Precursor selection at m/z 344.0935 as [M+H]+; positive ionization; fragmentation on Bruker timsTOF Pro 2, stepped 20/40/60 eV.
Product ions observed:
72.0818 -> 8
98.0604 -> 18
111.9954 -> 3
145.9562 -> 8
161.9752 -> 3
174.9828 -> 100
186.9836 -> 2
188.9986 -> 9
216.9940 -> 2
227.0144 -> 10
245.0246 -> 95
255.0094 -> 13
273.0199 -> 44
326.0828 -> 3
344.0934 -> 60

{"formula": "C15H19Cl2N3O2", "smiles": "O=C(N1CCCC1)C1(O)CCCN(c2ncc(Cl)cc2Cl)C1"}
